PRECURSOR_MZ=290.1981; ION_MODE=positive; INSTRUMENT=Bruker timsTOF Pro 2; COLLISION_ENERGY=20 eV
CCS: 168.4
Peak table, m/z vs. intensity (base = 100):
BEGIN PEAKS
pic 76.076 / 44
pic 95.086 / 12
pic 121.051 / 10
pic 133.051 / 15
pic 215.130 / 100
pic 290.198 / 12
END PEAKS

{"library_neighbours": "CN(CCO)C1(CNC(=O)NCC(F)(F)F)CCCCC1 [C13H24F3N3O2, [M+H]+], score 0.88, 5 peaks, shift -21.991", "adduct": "[M+H]+", "candidate_formulas": "C15H23N5O (+1.9 ppm), C12H24FN5O2 (-2.0 ppm), C13H28N3O2P (-3.8 ppm), C12H27N5OS (-9.7 ppm); 8 CHNOPSFCl formulas within 10 ppm", "formula": "C15H23N5O", "fragments": "215.130 C12H15N4+, 133.051 C6H5N4+, 121.051 C5H5N4+, 95.086 C7H11+, 76.076 C3H10NO+", "smiles": "C1(CNc2nccnc2C#N)(N(C)CCO)CCCCC1"}
